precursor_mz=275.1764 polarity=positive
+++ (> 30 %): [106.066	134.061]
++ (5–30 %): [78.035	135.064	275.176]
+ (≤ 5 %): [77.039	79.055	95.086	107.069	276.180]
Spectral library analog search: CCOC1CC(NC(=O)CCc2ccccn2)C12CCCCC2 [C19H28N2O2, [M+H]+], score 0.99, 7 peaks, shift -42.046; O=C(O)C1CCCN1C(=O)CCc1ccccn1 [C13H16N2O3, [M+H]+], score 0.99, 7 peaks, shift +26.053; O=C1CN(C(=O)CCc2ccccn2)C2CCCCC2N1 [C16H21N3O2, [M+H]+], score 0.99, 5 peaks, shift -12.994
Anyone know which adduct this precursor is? [M+H]+
Mass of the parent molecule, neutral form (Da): 274.1681
Q: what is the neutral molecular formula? C16H22N2O2
Key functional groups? amide, pyridine
Structural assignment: O=C(CCc1ccccn1)NCC12CCCC1OCC2
MS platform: Bruker timsTOF Pro 2
Which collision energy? 20/40/60 eV combined
